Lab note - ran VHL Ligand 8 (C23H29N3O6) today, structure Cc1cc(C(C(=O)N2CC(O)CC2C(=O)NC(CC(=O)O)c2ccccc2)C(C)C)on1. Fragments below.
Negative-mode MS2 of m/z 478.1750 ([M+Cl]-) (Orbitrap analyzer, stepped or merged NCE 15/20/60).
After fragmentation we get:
59.013 : 4 <C2H3O2->
72.045 : 3 <C3H6NO->
84.009 : 12 <C3H2NO2->
95.037 : 3
111.056 : 6 <C5H7N2O->
127.051 : 6 <C5H7N2O2->
129.066 : 39 <C5H9N2O2->
138.092 : 3 <C8H12NO->
155.046 : 10 <C6H7N2O3->
277.118 : 20 <C14H17N2O4->
442.197 : 100 <C23H28N3O6->
